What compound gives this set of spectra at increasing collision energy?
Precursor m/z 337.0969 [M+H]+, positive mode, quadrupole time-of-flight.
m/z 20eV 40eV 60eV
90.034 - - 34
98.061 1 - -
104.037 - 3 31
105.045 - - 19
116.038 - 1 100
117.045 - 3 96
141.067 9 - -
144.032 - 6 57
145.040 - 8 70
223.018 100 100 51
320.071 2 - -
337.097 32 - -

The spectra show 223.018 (C9H7N2O3S+) as the strongest signal at low energy, with 116.038 (C7H4N2+) taking its place at high energy.
List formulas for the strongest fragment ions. 223.018 C9H7N2O3S+, 145.040 C8H5N2O+, 117.045 C7H5N2+, 116.038 C7H4N2+, 105.045 C6H5N2+, 104.037 C6H4N2+, 90.034 C6H4N+. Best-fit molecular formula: C14H16N4O4S. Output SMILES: n1c(C(=O)N2CCC(C(N)=O)C2)c2ccccn2c1S(C)(=O)=O.
